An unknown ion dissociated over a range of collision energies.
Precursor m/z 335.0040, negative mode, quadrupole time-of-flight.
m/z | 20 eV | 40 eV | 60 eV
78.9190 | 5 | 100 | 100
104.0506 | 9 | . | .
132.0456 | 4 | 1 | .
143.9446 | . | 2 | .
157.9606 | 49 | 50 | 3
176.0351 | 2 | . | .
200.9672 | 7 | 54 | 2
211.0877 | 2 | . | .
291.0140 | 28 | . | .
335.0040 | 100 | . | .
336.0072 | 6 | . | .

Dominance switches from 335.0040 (C14H12BrN2O3-) to 78.9190 (Br-) across the collision energy range.
{"adduct": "[M-H]-", "fragments": "291.0140 C13H12BrN2O-, 200.9672 C6H6BrN2O-, 157.9606 C5H5BrN-, 78.9190 Br-", "formula": "C14H13BrN2O3", "name": "3-{[(4-bromo-1-methyl-1H-pyrrol-2-yl)formamido]methyl}benzoic acid", "smiles": "Cn1cc(Br)cc1C(=O)NCc1cccc(C(=O)O)c1"}
